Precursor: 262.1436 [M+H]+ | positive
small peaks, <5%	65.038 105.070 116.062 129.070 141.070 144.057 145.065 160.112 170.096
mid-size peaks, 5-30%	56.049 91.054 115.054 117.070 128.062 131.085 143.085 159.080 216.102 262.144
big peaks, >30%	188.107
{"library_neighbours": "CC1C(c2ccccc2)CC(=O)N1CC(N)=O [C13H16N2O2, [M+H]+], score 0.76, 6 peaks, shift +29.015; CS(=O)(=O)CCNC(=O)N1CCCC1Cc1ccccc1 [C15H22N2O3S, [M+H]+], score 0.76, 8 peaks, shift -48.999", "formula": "C15H19NO3", "fragments": "216.102 C13H14NO2+; 188.107 C12H14NO+; 131.085 C10H11+; 91.054 C7H7+; 56.049 C3H6N+", "smiles": "CCOC(=O)CN1C(=O)CC(c2ccccc2)C1C", "instrument": "Orbitrap ID-X, MSn scans merged into one pseudo-MS2", "collision_energy": "NCE 15/20/30/40/60 merged"}
